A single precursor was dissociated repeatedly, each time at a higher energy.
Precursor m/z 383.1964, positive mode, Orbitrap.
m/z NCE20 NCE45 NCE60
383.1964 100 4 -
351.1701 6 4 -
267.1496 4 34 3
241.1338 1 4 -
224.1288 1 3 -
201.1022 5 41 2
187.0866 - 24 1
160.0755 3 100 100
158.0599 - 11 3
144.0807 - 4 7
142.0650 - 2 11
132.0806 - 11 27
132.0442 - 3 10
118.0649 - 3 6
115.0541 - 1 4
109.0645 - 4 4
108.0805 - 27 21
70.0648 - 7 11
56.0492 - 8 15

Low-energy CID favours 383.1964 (C22H27N2O4+), whereas high-energy CID favours 160.0755 (C10H10NO+).
- Note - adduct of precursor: [M+H]+
- Product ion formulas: 267.1496 C17H19N2O+, 201.1022 C12H13N2O+, 187.0866 C11H11N2O+, 160.0755 C10H10NO+, 158.0599 C10H8NO+, 142.0650 C10H8N+, 132.0806 C9H10N+, 132.0442 C8H6NO+
- Identify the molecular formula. C22H26N2O4
- Class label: Organoheterocyclic compounds / Indolizidines
- Compound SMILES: C=CC1CN2CCC3(C(=O)Nc4ccccc43)C2CC1C(=COC)C(=O)OC
- Typical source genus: Uncaria
